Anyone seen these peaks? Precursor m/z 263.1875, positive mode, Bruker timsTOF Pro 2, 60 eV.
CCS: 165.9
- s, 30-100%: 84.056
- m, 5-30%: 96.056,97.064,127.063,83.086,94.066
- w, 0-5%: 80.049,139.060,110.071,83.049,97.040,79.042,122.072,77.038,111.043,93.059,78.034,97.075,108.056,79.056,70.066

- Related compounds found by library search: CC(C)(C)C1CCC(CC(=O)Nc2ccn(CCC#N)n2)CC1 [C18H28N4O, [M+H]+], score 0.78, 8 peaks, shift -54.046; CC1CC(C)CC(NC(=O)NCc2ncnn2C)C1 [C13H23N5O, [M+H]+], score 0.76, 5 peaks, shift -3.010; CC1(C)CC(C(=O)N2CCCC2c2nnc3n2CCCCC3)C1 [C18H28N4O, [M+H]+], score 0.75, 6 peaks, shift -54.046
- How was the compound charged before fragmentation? [M+H]+
- Formula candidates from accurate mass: C12H27N2O2P (-3.0 ppm), C14H22N4O (+3.3 ppm), C13H27ClN2O (-3.7 ppm), C13H26O5 (+8.4 ppm); 8 CHNOPSFCl formulas within 10 ppm
- Formula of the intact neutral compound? C14H22N4O
- Formula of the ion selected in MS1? C14H23N4O+
- Note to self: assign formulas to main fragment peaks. 127.063 C4H7N4O+, 94.066 C6H8N+, 84.056 C3H6N3+, 83.086 C6H11+, 80.049 C5H6N+
- Which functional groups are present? amide
- Structure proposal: C1CC1CN(C(=O)c1cnnn1C)C1CCCCC1
- Identified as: N-cyclohexyl-N-(cyclopropylmethyl)-1-methyl-1H-1,2,3-triazole-5-carboxamide
